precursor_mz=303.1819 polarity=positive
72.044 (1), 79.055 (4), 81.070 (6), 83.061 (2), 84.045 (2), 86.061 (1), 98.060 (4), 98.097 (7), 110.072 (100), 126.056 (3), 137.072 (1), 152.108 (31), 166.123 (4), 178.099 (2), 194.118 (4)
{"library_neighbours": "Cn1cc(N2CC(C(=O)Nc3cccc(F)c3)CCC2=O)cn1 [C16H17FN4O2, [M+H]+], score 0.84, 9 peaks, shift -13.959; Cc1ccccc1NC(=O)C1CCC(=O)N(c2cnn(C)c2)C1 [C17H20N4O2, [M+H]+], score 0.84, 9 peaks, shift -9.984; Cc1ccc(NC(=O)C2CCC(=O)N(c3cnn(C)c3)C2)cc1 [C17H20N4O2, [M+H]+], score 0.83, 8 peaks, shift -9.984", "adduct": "[M+H]+", "neutral_mass": "302.1743", "formula": "C16H22N4O2", "smiles": "C1CC(=O)N(c2cnn(C)c2)CC1C(=O)N1CC(C2CC2)C1", "instrument": "Bruker timsTOF Pro 2", "collision_energy": "40 eV", "ccs": "177.7"}
